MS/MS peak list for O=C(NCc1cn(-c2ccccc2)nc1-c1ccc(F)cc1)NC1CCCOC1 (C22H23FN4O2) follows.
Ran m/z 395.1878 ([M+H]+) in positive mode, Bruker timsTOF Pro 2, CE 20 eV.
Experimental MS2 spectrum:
[102.092,11] [C5H12NO+] [239.099,100] [C15H12FN2+] [251.099,25] [C16H12FN2+] [294.105,26] [C17H13FN3O+] [395.188,40] [C22H24FN4O2+]
CCS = 281.2
